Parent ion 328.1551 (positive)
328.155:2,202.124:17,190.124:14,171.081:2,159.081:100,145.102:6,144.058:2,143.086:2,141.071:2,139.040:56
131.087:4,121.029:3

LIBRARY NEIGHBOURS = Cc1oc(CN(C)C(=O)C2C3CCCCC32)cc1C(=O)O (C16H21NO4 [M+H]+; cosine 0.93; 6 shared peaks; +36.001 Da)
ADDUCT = [M+H]+
CANDIDATE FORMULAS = C14H24F3NO2S (-0.5 ppm), C19H21NO4 (+2.3 ppm), C9H20ClF2N9 (-6.1 ppm), C13H30NO2PS2 (+6.9 ppm); 38 CHNOPSFCl formulas within 10 ppm
FORMULA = C19H21NO4
FRAGMENTS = 202.124 C13H16NO+; 190.124 C12H16NO+; 159.081 C11H11O+; 139.040 C7H7O3+; 131.087 C10H11+
SMILES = Cc1ccccc1C1CC1C(=O)N(C)Cc1cc(C(=O)O)c(C)o1
INSTRUMENT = Bruker timsTOF Pro 2
COLLISION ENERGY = 20 eV
CCS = 180.2
